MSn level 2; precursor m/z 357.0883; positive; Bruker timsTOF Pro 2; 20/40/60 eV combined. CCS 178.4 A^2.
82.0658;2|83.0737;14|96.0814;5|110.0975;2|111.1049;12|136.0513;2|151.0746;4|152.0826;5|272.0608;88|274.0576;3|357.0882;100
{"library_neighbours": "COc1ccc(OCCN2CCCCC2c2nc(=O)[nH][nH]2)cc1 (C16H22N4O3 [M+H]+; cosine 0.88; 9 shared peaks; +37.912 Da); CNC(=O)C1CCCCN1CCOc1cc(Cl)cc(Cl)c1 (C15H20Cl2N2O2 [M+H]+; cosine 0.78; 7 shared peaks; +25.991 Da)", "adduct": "[M+H]+", "neutral_mass": "356.0807", "formula": "C15H18Cl2N4O2", "fragments": "272.0608 C13H16Cl2NO+, 152.0826 C7H10N3O+, 111.1049 C7H13N+, 96.0814 C6H10N+, 83.0737 C5H9N+", "smiles": "O=c1nc(C2CCCCN2CCOc2ccc(Cl)cc2Cl)[nH][nH]1"}
